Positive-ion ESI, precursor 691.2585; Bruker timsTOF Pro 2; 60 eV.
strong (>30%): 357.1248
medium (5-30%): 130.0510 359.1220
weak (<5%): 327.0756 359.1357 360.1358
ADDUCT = [2M+Na]+
FORMULA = C17H22N2O3S
SMILES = COc1cc(C)c(C(C)C)cc1S(=O)(=O)Nc1cccc(C)n1
NAME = 2-methoxy-4-methyl-N-(6-methylpyridin-2-yl)-5-(propan-2-yl)benzene-1-sulfonamide
